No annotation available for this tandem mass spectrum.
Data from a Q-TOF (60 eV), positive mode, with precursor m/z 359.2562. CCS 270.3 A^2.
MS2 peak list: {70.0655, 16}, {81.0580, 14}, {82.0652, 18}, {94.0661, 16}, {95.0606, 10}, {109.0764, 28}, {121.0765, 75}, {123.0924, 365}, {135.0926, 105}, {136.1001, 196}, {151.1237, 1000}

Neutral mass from [M+H]+: 359.2562 - 1.0073 = 358.2489 Da.
Note: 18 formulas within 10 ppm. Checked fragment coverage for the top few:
C16H31FN6O2 -0.9 ppm, 99%
C19H30N6O +2.3 ppm, 99%
C17H35N4O2P -2.3 ppm, 100%
Result: C19H30N6O (+2.3 ppm, RDBE 8). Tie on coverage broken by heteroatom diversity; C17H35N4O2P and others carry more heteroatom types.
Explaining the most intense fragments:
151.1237 C9H15N2+, loss of C10H16N4O
136.1001 C8H12N2+, loss of C11H19N4O
135.0926 C8H11N2+, loss of C11H20N4O
123.0924 C7H11N2+, loss of C12H20N4O
121.0765 C7H9N2+, loss of C12H22N4O
Fragment-to-structure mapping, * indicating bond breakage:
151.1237 *Cc1c(CC)nn(C)c1CC
136.1001 *c1c(CC)nn(C)c1CC
135.0926 *c1c(CC)nn(C)c1CC
Correct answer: CCc1nn(C)c(CC)c1CN1CC(OC)CC1c1nnc2n1CCC2 with formula C19H30N6O
